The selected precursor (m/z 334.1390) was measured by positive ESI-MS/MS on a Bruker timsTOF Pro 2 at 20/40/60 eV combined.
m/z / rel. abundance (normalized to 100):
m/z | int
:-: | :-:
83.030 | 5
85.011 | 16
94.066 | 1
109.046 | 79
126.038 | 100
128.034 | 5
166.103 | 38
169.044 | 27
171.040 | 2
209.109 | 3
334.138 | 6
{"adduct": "[M+H]+", "neutral_mass": "333.1311", "precursor_ion": "C17H21FN3OS+", "fragments": "169.044 C7H9N2OS+; 166.103 C10H13FN+; 109.046 C7H6F+", "diagnostic_ions": "109.046 = fluorobenzyl", "formula": "C17H20FN3OS", "rdbe": "9", "groups": "urea, benzene ring, thiazole, aryl fluoride", "smiles": "Cc1nc(C(C)NC(=O)N(Cc2ccccc2F)C2CC2)cs1"}
